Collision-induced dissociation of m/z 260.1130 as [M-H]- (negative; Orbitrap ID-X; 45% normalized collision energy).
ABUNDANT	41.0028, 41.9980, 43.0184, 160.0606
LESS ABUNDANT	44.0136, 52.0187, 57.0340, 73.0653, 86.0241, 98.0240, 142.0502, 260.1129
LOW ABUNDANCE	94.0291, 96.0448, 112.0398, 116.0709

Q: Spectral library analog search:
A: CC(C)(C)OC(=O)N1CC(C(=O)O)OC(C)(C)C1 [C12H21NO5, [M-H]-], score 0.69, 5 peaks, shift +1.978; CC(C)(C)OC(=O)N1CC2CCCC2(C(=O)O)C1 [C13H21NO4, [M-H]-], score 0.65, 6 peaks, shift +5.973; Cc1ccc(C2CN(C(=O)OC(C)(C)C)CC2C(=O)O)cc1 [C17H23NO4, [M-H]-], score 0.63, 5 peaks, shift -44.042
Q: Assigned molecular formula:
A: C11H19NO6
Q: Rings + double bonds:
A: 3
Q: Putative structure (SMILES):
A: CC(C)(C)OC(=O)N1CC(CO)OC(C(=O)O)C1
